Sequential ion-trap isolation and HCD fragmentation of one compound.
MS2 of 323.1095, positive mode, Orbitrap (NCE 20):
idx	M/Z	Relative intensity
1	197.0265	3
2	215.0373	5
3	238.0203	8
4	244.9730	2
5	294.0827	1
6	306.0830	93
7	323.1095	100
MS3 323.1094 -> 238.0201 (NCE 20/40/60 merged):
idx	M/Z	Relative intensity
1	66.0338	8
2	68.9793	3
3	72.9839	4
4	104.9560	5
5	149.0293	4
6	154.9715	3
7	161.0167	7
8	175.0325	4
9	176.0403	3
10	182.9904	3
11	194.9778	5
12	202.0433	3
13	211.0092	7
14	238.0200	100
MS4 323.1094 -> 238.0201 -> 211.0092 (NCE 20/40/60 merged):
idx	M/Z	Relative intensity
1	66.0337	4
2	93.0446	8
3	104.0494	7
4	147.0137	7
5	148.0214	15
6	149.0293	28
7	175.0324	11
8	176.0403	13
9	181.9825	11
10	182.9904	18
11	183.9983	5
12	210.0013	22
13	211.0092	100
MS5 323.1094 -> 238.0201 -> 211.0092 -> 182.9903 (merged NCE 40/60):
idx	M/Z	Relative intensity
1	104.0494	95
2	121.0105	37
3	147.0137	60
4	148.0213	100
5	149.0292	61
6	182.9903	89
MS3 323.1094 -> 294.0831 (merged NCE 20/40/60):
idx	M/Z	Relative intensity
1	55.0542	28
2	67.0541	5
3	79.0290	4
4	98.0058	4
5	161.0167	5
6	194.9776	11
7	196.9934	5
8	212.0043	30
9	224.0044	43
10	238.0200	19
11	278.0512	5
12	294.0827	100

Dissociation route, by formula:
C15H20ClN4S+ -(C5H11N)-> C10H9ClN3S+ -(CHN)-> C9H8ClN2S+ -(CH2N)-> C8H6ClNS+
C15H20ClN4S+ -(CH3N)-> C14H17ClN3S+
What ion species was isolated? [M+H]+
What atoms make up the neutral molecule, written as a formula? C15H19ClN4S
Annotated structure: CC(N)C1CCCN(c2ccc(-c3ccc(Cl)s3)nn2)C1
